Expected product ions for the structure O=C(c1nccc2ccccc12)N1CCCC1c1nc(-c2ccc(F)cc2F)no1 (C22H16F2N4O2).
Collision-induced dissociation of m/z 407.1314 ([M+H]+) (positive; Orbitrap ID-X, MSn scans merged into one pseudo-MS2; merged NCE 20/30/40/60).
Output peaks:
<peaks>
	146.060 ... 1000
	225.102 ... 780
	128.049 ... 490
	407.131 ... 475
	174.055 ... 243
	75.023 ... 79
	129.045 ... 48
	51.023 ... 44
	95.049 ... 39
	119.049 ... 21
	235.068 ... 21
</peaks>
